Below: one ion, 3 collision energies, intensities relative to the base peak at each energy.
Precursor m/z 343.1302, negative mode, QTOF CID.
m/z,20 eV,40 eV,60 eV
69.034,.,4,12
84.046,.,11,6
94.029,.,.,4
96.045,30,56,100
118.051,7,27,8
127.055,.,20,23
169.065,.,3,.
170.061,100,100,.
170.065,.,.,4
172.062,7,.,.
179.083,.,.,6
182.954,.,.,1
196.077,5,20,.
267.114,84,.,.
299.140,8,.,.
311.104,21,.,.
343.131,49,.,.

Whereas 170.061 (C11H8NO-) is the most intense fragment under gentle conditions, 96.045 (C5H6NO-) prevails under harsh ones.
Adduct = [M-H]-
Formula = C18H20N2O5
Smiles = COCC(NC(=O)CCNC(=O)c1ccc2ccccc2c1)C(=O)O
